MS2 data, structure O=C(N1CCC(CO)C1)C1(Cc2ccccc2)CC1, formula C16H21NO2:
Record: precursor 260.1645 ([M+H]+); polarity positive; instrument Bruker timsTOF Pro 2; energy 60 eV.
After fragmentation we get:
82.0653 4 C5H8N+
91.0548 100 C7H7+
103.0545 7 C8H7+
115.0545 23 C9H7+
116.0621 18 C9H8+
117.0697 4 C9H9+
128.0623 7 C10H8+
129.0700 5 C10H9+
